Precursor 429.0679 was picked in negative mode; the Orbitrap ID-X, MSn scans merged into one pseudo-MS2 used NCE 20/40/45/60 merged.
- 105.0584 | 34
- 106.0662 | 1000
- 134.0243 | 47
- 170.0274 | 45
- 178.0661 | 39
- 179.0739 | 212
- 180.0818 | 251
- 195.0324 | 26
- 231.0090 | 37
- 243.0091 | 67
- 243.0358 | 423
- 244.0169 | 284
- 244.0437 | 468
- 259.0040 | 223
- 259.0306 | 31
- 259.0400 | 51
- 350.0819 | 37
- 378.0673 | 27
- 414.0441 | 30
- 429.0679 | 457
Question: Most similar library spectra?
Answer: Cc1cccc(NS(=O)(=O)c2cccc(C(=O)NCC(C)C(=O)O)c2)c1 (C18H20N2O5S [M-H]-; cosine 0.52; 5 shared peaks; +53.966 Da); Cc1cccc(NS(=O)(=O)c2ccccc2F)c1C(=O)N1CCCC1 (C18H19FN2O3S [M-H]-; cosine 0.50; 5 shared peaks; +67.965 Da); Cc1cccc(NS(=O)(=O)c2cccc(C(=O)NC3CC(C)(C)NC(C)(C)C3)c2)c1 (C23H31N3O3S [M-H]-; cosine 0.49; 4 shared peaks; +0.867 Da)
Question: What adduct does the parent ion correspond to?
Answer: [M-H]-
Question: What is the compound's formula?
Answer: C21H19ClN2O4S
Question: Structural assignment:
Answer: COc1ccc(NC(=O)c2ccc(Cl)c(S(=O)(=O)Nc3cccc(C)c3)c2)cc1
Question: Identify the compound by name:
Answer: 4-chloro-N-(4-methoxyphenyl)-3-(3-toluidinosulfonyl)benzamide
